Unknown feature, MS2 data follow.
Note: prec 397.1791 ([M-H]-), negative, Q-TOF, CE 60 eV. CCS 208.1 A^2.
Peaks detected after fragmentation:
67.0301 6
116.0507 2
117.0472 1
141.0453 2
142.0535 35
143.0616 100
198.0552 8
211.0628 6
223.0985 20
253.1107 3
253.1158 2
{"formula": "C23H22N6O", "smiles": "c1cc(NC(=O)c2ccc(-n3cccn3)cc2)cc(-c2nnc3n2CCCCC3)c1"}
